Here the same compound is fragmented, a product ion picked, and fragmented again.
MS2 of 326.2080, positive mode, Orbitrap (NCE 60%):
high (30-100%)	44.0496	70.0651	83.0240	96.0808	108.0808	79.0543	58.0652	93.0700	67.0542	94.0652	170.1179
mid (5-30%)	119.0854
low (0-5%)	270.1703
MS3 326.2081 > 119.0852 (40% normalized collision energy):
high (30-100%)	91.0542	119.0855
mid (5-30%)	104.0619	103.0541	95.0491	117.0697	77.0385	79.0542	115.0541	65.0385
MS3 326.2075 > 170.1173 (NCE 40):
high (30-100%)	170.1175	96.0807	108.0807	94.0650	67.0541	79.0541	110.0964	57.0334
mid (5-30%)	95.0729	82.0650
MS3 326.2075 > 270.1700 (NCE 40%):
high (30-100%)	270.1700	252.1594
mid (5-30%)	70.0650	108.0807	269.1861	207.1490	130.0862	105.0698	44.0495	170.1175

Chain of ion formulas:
C16H28N3O4+ -(C7H17N3O4)-> C9H11+
C16H28N3O4+ -(C7H12N2O2)-> C9H16NO2+
C16H28N3O4+ -(C2H4N2)-> C14H24NO4+
{"adduct": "[M+H]+", "formula": "C16H27N3O4", "smiles": "Cc1noc(C2CCCOC2C2CCN(CC(O)CO)CC2)n1"}
